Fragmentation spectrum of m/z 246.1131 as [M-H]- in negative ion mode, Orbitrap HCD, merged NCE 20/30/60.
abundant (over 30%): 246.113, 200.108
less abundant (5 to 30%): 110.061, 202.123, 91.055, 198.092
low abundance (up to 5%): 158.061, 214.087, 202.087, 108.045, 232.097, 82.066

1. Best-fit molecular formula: C14H17NO3
2. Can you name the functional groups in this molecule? carboxylic acid; amide; benzene ring; piperidine
3. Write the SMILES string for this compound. Cc1cccc(C(=O)N2CCCCC2C(=O)O)c1
4. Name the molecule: 1-(3-METHYLBENZOYL)PIPERIDINE-2-CARBOXYLIC ACID
